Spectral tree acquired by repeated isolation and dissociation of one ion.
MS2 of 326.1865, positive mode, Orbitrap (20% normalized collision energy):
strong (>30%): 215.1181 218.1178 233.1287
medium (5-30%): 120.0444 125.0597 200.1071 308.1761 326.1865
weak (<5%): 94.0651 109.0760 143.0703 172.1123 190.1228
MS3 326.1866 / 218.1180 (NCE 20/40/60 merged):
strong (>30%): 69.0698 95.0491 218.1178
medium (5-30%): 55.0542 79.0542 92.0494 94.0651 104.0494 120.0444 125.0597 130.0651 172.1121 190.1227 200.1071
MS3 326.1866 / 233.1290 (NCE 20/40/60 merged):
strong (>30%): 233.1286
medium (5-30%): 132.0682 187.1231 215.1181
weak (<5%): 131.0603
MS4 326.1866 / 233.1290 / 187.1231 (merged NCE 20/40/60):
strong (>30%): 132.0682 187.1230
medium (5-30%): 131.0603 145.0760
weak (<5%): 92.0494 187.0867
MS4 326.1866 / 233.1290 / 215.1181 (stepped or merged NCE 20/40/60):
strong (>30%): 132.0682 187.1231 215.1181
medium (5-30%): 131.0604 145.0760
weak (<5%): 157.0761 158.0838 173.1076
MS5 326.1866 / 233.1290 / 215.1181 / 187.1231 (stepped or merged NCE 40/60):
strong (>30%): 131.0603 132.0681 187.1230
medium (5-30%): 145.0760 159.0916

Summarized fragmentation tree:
C19H24N3O2+, minus C6H8N2 gives C13H16NO2+
C19H24N3O2+, minus C6H7N gives C13H17N2O2+, minus CH2O2 gives C12H15N2+
C19H24N3O2+, minus C6H7N gives C13H17N2O2+, minus H2O gives C13H15N2O+, minus CO gives C12H15N2+
ADDUCT: [M+H]+
FORMULA: C19H23N3O2
CLASS: Benzene and substituted derivatives / Anilides
SMILES: O=C(CCCCCC(=O)Nc1ccccc1N)Nc1ccccc1
